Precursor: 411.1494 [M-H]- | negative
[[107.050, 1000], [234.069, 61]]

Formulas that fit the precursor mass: C21H24N4O3S (-0.6 ppm), C15H29ClF4N2O2S (-1.9 ppm), C29H20N2O (-2.2 ppm), C21H27ClF2N2S (+3.7 ppm); 77 CHNOPSFCl formulas within 5 ppm
Formula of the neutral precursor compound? C21H24N4O3S
What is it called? N-(4-methoxybenzyl)-2-({4-methyl-5-[(2-methylphenoxy)methyl]-4H-1,2,4-triazol-3-yl}sulfanyl)acetamide
Please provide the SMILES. COc1ccc(CNC(=O)CSc2nnc(COc3ccccc3C)n2C)cc1
Instrument: Orbitrap ID-X
Collision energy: NCE 20
